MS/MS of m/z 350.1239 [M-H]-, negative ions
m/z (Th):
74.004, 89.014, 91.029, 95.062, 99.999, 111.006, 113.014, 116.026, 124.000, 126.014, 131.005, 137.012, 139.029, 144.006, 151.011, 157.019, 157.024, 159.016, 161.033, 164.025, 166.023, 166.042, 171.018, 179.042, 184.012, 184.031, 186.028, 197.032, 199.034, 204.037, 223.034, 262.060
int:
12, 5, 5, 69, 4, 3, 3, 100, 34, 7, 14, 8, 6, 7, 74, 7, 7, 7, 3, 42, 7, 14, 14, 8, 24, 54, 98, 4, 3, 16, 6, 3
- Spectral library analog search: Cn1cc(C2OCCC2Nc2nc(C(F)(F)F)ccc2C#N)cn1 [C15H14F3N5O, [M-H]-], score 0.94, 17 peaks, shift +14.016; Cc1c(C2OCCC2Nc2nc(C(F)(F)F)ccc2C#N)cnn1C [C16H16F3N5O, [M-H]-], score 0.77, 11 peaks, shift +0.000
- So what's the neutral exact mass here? 351.1307
- Formula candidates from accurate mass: C8H18ClF4N9 (+0.6 ppm), C16H16F3N5O (+1.4 ppm), C11H22F4N3O3P (-6.6 ppm), C15H26FNO3S2 (-7.5 ppm); 66 CHNOPSFCl formulas within 10 ppm
- Formula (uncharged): C16H16F3N5O
- Annotate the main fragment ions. 204.037 C10H4F2N3-, 186.028 C7H3F3N3-, 184.012 C7HF3N3-, 151.011 C7HF2N2-, 116.026 C6H2N3-
- Index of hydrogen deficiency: 10
- Which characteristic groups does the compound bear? nitrile, pyridine, pyrazole, trifluoromethyl
- Can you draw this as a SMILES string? Cc1nn(C)cc1C1OCCC1Nc1nc(C(F)(F)F)ccc1C#N
- Identity: 2-{[(2R,3S)-2-(1,3-dimethyl-1H-pyrazol-4-yl)oxolan-3-yl]amino}-6-(trifluoromethyl)pyridine-3-carbonitrile
- Which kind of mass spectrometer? Bruker timsTOF Pro 2
- Energy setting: 60 eV
- Collision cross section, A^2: 179.0
